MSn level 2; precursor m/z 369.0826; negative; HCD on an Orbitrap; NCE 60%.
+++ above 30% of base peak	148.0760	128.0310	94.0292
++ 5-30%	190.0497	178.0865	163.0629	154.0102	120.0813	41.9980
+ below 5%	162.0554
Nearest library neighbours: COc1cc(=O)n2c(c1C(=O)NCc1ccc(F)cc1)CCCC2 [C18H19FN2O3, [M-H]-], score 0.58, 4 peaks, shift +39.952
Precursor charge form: [M+Cl]-
Formula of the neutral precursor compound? C17H16F2N2O3
Annotate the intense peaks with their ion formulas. 178.0865 C10H12NO2-; 94.0292 C5H4NO-; 41.9980 CNO-
Structure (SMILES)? COc1cc(=O)n2c(c1C(=O)Nc1cc(F)cc(F)c1)CCCC2
Name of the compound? N-(3,5-difluorophenyl)-8-methoxy-6-oxo-2,3,4,6-tetrahydro-1H-quinolizine-9-carboxamide
